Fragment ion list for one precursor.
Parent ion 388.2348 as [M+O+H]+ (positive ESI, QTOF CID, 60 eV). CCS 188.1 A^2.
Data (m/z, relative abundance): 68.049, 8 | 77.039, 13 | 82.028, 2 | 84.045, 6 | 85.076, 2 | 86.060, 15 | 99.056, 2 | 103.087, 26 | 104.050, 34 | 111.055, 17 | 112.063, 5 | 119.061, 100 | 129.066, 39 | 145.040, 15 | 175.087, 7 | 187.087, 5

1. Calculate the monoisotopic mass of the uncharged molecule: 371.2321
2. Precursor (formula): C20H30N5O3+
3. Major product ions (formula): 175.087 C10H11N2O+; 145.040 C8H5N2O+; 119.061 C7H7N2+; 111.055 C5H7N2O+; 103.087 C4H11N2O+; 86.060 C4H8NO+; 77.039 C6H5+; 68.049 C4H6N+
4. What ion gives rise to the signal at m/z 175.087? C10H11N2O+
5. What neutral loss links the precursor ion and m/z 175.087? C10H19N3O2
6. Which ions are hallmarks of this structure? 77.039 = phenyl
7. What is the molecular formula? C20H29N5O2
8. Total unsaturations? 9
9. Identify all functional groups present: tertiary amine; urea; benzene ring; pyrrolidine
10. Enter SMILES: CC(CNC(=O)NC1CCN(C(C)(C)C)C1)c1nc(-c2ccccc2)no1
